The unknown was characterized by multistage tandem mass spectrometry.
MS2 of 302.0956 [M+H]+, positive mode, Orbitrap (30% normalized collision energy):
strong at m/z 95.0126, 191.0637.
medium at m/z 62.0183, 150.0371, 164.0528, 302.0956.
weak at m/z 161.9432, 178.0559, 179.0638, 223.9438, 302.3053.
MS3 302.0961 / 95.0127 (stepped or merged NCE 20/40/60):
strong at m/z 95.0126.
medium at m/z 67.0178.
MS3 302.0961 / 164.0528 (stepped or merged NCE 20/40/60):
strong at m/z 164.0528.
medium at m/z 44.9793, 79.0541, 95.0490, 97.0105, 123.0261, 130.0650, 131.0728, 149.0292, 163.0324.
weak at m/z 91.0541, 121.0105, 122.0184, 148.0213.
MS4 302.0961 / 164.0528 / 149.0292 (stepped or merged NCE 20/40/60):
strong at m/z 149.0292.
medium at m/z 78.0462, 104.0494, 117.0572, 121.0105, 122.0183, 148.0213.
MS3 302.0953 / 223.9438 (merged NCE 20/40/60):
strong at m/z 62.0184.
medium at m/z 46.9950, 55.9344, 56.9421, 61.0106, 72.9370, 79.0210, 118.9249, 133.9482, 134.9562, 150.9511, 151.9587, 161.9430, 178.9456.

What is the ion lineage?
C15H16N3O2S+, minus C10H13N3S gives C5H3O2+
1. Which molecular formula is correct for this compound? C15H15N3O2S
2. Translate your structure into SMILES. Cn1cc(-c2ccc(CCNC(=O)c3ccoc3)s2)cn1
